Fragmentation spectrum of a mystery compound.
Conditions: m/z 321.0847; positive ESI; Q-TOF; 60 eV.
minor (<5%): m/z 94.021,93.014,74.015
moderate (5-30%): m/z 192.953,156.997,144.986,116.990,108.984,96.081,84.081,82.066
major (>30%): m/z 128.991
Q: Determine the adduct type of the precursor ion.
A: [M+H]+
Q: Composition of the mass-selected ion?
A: C13H19ClFN2O2S+
Q: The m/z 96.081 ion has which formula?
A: C6H10N+
Q: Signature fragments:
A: 84.081 = tetrahydropyridinium (piperidine type)
Q: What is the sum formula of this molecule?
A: C13H18ClFN2O2S
Q: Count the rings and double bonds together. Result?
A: 5
Q: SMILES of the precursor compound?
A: CNCC1CCN(S(=O)(=O)c2ccc(F)cc2Cl)CC1
